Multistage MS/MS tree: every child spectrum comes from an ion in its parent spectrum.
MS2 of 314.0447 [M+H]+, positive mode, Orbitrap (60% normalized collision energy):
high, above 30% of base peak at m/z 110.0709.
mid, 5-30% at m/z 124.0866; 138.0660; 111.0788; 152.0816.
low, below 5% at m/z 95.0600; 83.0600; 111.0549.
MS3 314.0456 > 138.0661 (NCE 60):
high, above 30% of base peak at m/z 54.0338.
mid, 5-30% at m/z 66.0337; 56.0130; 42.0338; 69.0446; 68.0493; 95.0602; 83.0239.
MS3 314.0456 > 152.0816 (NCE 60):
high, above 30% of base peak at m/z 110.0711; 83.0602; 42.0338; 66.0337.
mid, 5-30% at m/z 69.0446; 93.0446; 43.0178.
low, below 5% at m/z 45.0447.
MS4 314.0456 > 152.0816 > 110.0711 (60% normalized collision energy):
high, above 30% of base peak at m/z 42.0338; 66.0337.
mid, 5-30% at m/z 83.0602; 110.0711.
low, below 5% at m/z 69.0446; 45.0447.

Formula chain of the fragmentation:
C13H14Cl2N3O2+ -(C7H6Cl2O)-> C6H8N3O+
C13H14Cl2N3O2+ -(C6H4Cl2O)-> C7H10N3O+ -(C2H2O)-> C5H8N3+
Q: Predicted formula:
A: C13H13Cl2N3O2
Q: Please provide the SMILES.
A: Cc1cc(NC(=O)COc2ccc(Cl)cc2Cl)n(C)n1
